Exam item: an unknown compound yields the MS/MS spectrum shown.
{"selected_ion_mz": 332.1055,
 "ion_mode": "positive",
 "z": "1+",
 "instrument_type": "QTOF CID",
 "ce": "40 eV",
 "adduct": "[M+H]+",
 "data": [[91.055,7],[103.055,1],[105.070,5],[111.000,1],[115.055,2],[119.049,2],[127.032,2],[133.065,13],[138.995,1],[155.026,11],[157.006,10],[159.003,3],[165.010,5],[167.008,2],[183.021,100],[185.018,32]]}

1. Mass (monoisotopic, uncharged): 331.0975
2. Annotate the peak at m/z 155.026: C8H8ClO+
3. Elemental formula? C18H18ClNO3
4. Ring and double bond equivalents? 10
5. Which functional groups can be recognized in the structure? alcohol, secondary amine, benzene ring, aryl chloride
6. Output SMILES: OC1Cc2ccccc2C1NCc1cc(Cl)c2c(c1)OCCO2
